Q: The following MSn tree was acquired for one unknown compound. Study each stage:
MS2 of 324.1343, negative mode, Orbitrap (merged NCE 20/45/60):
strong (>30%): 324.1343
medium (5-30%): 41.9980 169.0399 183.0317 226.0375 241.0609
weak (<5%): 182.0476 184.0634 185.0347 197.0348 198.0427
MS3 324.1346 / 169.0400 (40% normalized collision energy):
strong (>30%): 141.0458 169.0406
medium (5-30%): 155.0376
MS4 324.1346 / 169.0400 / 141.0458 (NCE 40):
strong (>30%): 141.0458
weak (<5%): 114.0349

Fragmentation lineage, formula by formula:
C18H18N3O3-, minus C8H13NO2 gives C10H5N2O-, minus CO gives C9H5N2-
ADDUCT	[M-H]-
FORMULA	C18H19N3O3
SMILES	c12ccc(OC)cc1c(C(=O)Nc1cc(C(C)(C)C)no1)ccn2
